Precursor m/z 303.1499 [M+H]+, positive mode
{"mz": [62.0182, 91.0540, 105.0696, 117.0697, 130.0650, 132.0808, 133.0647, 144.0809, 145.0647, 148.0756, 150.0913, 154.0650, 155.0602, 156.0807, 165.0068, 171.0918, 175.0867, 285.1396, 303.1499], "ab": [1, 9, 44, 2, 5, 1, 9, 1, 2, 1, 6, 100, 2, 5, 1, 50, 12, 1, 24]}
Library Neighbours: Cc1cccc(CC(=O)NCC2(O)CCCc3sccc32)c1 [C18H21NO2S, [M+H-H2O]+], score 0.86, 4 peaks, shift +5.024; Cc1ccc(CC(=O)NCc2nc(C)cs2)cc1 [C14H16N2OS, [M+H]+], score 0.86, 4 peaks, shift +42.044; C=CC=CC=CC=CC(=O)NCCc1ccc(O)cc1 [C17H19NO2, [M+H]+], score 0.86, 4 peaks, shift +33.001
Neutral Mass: 302.1419
Formula: C20H18N2O
Diagnostic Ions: 91.0540 = benzyl/tropylium
Smiles: O=C(CCc1ccccc1)NN=Cc1cccc2ccccc12
Instrument: Orbitrap ID-X
Collision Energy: NCE 30%
